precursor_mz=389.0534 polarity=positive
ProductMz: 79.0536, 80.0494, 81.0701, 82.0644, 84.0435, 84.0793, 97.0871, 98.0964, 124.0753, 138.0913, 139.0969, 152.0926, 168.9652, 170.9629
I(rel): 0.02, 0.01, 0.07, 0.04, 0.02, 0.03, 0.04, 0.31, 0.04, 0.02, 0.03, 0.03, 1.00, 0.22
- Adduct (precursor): [M+H]+
- Candidate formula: C15H21BrN2O3S
- Assign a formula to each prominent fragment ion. 168.9652 C7H6Br+, 124.0753 C7H10NO+, 98.0964 C6H12N+, 97.0871 C6H11N+, 82.0644 C5H8N+, 81.0701 C6H9+
- SMILES: CC1CC(N)CCN1C(=O)CS(=O)(=O)Cc1cccc(Br)c1
- Name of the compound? 1-(4-amino-2-methylpiperidin-1-yl)-2-[(3-bromophenyl)methanesulfonyl]ethan-1-one
- Which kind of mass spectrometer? Bruker timsTOF Pro 2
- Energy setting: 40 eV
- CCS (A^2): 174.6
